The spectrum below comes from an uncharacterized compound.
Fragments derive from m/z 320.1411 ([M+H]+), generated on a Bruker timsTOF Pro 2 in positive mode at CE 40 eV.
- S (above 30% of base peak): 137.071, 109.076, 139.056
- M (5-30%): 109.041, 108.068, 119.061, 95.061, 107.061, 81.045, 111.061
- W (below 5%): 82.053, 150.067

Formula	C16H18FN3O3
Smiles	Cc1ccc(F)c(OCC(=O)NC2(c3ncc[nH]3)CCOC2)c1
